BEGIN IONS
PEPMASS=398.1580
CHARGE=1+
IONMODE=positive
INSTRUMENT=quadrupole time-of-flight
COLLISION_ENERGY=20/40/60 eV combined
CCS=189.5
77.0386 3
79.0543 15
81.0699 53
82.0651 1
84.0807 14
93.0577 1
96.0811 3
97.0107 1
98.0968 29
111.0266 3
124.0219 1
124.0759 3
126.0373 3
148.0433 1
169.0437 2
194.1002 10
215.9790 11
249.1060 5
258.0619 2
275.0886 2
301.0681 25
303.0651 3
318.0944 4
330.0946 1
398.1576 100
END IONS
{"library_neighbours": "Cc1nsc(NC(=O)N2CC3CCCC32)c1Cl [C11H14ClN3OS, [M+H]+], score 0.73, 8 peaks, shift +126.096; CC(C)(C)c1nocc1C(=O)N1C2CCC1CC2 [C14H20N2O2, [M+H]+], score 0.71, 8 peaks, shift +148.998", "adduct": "[M+H]+", "candidate_formulas": "C13H22F3N7O2S (-0.1 ppm), C18H24F5NOS (+2.1 ppm), C17H24ClN5O4 (-2.4 ppm), C18H27N3O3S2 (+3.4 ppm); 111 CHNOPSFCl formulas within 10 ppm", "formula": "C18H27N3O3S2", "name": "1-methyl-N-{2-[5-(piperidine-1-sulfonyl)thiophen-2-yl]ethyl}-2-azabicyclo[2.1.1]hexane-2-carboxamide", "smiles": "CC12CC(CN1C(=O)NCCc1ccc(S(=O)(=O)N3CCCCC3)s1)C2"}
